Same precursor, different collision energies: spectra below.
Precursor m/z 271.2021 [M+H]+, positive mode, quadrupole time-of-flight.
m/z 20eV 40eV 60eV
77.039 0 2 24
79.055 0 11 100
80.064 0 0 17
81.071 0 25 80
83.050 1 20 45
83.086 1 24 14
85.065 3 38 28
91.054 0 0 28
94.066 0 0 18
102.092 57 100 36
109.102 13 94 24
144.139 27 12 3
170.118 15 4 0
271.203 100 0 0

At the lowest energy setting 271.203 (C14H27N2O3+) is the base peak; at the highest, 79.055 (C6H7+) is.
Fragments: 170.118 C9H16NO2+, 144.139 C8H18NO+, 109.102 C8H13+, 102.092 C5H12NO+, 94.066 C6H8N+, 91.054 C7H7+, 85.065 C5H9O+, 83.086 C6H11+
Formula: C14H26N2O3
Smiles: CC(C)C1OCCC1CNC(=O)NCC1CCOC1
Name: 1-[(oxolan-3-yl)methyl]-3-{[(2R,3R)-2-(propan-2-yl)oxolan-3-yl]methyl}urea
